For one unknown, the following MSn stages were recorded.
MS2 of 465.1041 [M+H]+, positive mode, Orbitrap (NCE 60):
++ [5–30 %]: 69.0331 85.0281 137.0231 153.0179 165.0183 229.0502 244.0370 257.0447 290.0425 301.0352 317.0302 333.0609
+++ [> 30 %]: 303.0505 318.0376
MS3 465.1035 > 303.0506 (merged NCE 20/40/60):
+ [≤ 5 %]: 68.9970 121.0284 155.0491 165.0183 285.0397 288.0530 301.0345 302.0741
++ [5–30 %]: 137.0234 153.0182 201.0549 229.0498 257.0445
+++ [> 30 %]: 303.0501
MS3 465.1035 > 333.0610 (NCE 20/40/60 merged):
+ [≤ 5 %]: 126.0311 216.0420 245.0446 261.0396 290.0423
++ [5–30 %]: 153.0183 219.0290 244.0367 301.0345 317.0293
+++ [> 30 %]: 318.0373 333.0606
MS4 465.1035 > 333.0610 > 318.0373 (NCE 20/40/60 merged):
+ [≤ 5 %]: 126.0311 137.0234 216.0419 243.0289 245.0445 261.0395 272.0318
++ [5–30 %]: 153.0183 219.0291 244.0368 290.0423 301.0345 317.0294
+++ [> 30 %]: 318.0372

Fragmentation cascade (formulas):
C21H21O12+ -(C6H10O5)-> C15H11O7+
C21H21O12+ -(C5H8O4)-> C16H13O8+ -(CH3)-> C15H10O8+
formula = C21H20O12
smiles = O=c1c(O)c(-c2ccc(O)c(OC3OC(CO)C(O)C(O)C3O)c2)oc2cc(O)cc(O)c12
name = quercetin-3'-glucoside
reported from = Gossypium hirsutum, Gossypium arboreum
